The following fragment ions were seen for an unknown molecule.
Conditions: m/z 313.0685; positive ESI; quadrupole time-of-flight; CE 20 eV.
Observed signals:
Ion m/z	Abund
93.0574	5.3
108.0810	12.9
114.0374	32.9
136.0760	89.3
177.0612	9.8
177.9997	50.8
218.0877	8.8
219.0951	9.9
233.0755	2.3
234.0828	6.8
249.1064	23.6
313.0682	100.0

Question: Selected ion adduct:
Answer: [M+H]+
Question: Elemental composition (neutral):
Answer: C13H16N2O3S2
Question: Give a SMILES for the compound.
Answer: COc1cc(C)ccc1NS(=O)(=O)c1sc(C)nc1C
